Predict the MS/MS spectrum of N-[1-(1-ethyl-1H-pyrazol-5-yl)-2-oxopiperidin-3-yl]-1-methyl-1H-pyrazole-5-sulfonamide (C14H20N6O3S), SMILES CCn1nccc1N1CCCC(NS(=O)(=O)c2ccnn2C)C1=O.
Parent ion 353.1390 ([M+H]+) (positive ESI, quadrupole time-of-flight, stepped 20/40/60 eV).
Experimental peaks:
124.0879 9%; 136.0876 19%; 145.0076 8%; 151.0986 7%; 164.1190 7%; 243.0554 7%; 271.0869 22%; 353.1405 100%
CCS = 177.7
